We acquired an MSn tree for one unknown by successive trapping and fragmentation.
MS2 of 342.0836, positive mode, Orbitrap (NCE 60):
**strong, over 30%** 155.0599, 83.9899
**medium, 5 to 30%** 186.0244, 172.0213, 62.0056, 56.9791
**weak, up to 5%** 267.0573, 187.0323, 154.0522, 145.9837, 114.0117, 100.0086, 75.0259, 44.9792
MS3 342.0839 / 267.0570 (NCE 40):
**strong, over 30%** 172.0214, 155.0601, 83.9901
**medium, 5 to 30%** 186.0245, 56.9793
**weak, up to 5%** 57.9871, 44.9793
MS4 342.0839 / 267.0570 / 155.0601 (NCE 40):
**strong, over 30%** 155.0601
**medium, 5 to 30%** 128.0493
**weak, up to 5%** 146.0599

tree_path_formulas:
C16H16N5S2+, minus C3H7S gives C13H9N5S+
Q: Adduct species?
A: [M+H]+
Q: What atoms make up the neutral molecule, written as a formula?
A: C16H15N5S2
Q: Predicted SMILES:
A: CC(C)SCc1nnc2sc(-c3cccc4cccnc34)nn12
